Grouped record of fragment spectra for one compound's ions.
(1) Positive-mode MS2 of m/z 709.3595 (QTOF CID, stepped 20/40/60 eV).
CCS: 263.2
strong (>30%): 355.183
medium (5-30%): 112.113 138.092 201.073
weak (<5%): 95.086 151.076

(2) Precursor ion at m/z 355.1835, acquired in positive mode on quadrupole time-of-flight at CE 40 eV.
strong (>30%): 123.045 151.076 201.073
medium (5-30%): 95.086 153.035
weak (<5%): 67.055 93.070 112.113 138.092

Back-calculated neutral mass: 354.1761 from 709.3595 as [2M+H]+, 354.1762 from 355.1835 as [M+H]+.
Question: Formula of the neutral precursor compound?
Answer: C18H24F2N2O3
Question: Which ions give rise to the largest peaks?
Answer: from the [2M+H]+ precursor, 355.183 C18H25F2N2O3+; 201.073 C10H11F2O2+; 112.113 C7H14N+; 95.086 C7H11+
Question: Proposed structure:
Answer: CCOc1cc(CNC(=O)N2CC3(CCCC3)C2)ccc1OC(F)F
Question: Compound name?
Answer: N-{[4-(difluoromethoxy)-3-ethoxyphenyl]methyl}-2-azaspiro[3.4]octane-2-carboxamide
